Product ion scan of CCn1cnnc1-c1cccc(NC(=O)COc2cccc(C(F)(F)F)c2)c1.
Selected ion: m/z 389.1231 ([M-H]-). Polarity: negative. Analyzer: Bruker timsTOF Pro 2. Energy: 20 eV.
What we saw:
<productMz>161.0217 188.0825 201.0142 331.1175 389.1225</productMz>
<i>25 5 3 71 100</i>
<assignment>"C7H4F3O-" "" "" "C17H14F3N4-" "C19H16F3N4O2-"</assignment>
CCS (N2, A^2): 202.5
